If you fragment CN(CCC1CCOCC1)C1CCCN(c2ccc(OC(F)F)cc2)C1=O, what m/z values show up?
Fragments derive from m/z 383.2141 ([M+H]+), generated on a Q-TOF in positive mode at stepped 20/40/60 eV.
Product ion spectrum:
383.216	999	C20H29F2N2O3+
212.089	431	C11H12F2NO+
196.170	235	C12H22NO+
113.097	105	C7H13O+
355.220	37	C19H29F2N2O2+
170.042	26	C8H6F2NO+
98.097	20	C6H12N+
214.105	20	C11H14F2NO+
